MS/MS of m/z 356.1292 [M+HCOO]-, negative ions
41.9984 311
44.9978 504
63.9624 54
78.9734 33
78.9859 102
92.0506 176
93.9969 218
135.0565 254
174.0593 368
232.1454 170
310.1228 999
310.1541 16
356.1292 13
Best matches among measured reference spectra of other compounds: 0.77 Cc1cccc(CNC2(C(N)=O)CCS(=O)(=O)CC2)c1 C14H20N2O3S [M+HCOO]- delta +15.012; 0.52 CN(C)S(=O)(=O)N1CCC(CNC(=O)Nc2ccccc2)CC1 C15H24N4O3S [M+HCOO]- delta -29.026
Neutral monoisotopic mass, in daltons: 311.1304
Neutral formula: C14H21N3O3S
Fragmentation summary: 310.1228 C14H20N3O3S-, 174.0593 C7H12NO2S-, 135.0565 C7H7N2O-, 93.9969 CH4NO2S-, 41.9984 CNO-
Structural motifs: amide, sulfonamide, pyridine, piperidine
Proposed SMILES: Cc1ncccc1C(=O)NCC1CCN(S(C)(=O)=O)CC1
Instrument: Orbitrap ID-X, MSn scans merged into one pseudo-MS2
Which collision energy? merged NCE 15/20/40/60
